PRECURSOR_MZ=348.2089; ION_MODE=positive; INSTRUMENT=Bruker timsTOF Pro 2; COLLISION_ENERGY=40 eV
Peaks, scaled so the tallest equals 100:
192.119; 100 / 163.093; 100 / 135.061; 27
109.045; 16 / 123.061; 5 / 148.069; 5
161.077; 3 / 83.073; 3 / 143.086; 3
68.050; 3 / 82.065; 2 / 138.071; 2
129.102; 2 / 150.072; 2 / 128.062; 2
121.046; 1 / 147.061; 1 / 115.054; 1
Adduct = [M+H]+
Formula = C19H26FN3O2
Smiles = CC(=O)N1CCN(C(=O)CN2CC(C)CC2c2ccccc2F)CC1
